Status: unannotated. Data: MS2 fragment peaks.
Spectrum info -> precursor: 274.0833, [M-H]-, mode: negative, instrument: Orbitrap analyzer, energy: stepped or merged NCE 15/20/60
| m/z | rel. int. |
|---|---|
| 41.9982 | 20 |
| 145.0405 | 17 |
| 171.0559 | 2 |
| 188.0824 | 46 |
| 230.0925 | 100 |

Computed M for [M-H]-: 274.0833 + 1.0073 = 275.0906
A 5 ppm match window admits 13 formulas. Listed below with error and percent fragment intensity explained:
C13H13N3O4 -0.1 ppm, 100%
C10H17ClF3NO2 +2.1 ppm, 65%
C9H17F3NO3P +2.8 ppm, 100%
C8H14ClN7O2 +3.0 ppm, 65%
C8H13F4N3O3 +4.6 ppm, 91%
Fragment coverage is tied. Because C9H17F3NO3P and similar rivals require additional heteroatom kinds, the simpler C13H13N3O4 is chosen (-0.1 ppm; RDBE 9).
Diagnostic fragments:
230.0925 C12H12N3O2-, loss of carbon dioxide (CO2)
188.0824 C10H10N3O-, loss of C3H2O3
145.0405 C8H5N2O-, loss of C5H7NO3
41.9982 CNO-, loss of C12H12N2O3; cyanate
All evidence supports C13H13N3O4 with the connectivity CC(NC(=O)CC(=O)O)c1nc(=O)c2ccccc2[nH]1.
